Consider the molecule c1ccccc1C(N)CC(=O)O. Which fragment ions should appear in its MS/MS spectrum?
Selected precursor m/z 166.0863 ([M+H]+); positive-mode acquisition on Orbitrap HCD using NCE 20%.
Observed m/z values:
MZ,height
79.0539,0.04
107.0487,1.00
131.0488,0.08
149.0593,0.08
